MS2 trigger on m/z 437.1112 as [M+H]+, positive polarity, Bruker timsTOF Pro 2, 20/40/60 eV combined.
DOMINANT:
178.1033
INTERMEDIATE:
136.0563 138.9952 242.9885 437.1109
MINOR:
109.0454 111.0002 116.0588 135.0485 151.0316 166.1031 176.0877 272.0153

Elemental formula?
C21H22ClFN2O3S
Key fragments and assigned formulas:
242.9885 C10H8ClO3S+, 178.1033 C11H13FN+, 166.1031 C10H13FN+, 136.0563 C8H7FN+, 109.0454 C7H6F+
Is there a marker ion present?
109.0454 = fluorobenzyl
Structure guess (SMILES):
O=C(NCc1c(F)cccc1N1CCCC1)C1(S(=O)(=O)c2ccc(Cl)cc2)CC1
